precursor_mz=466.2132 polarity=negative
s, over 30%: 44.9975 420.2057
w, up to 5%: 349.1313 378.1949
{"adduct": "[M+HCOO]-", "neutral_mass": "421.2148", "formula": "C20H31N5O3S", "precursor_ion": "C21H32N5O5S-", "fragments": "420.2057 C20H30N5O3S-", "class": "Organic nitrogen compounds > Organonitrogen compounds > N-arylamides", "smiles": "O=C(C)Nc1nc(N2CCC(C(=O)NCCCC)CC2)sc1C(=O)N1CCCC1", "name": "N-BUTYL-1-[4-ACETAMIDO-5-(PYRROLIDINE-1-CARBONYL)-1,3-THIAZOL-2-YL]PIPERIDINE-4-CARBOXAMIDE", "instrument": "Orbitrap ID-X", "collision_energy": "NCE 15"}
